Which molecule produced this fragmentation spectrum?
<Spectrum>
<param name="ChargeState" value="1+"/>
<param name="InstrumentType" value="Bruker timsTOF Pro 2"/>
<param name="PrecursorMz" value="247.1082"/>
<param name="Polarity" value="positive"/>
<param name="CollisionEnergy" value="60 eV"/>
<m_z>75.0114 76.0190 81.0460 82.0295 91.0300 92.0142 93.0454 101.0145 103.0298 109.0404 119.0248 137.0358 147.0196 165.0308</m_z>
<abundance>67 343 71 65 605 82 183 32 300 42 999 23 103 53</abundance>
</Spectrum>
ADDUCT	[M+H]+
PRECURSOR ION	C13H15N2O3+
FORMULA	C13H14N2O3
RDBE	8
SMILES	n1oc2ncc(C(=O)OC(C)C=C)cc2c1CC
